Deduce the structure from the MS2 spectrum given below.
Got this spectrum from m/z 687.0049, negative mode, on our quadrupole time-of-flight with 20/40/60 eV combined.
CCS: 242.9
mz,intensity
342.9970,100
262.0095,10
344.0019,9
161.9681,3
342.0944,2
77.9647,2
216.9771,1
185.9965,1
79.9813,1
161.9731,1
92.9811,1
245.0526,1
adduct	[2M-H]-
neutral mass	344.0056
formula	C13H13ClN2O3S2
smiles	Cc1c(Cl)cccc1C(=O)NCc1ccc(S(N)(=O)=O)s1
